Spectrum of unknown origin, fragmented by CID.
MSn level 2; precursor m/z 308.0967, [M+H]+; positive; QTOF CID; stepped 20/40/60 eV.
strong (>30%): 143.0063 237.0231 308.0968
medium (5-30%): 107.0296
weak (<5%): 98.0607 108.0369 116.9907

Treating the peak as [M+H]+ leaves a neutral of 308.0967 - 1.0073 = 307.0894 Da.
Accurate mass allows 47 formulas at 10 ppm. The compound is C15H15ClFN3O (+2.1 ppm, 9 rings plus double bonds).
Identify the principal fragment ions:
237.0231 C11H7ClFN2O+, loss of pyrrolidine (C4H9N)
143.0063 C7H5ClF+, loss of C8H11N3O
108.0369 C7H5F+, loss of C8H11ClN3O
107.0296 C7H4F+, loss of C8H12ClN3O
98.0607 C5H8NO+, loss of C10H8ClFN2
Pieces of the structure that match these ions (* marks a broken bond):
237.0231 *C(=O)c1cnn(Cc2c(F)cccc2Cl)c1
143.0063 *Cc1c(F)cccc1Cl
108.0369 *Cc1c(*)cccc1F
107.0296 *Cc1c(*)cccc1F
Candidate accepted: O=C(c1cnn(Cc2c(F)cccc2Cl)c1)N1CCCC1, C15H15ClFN3O.
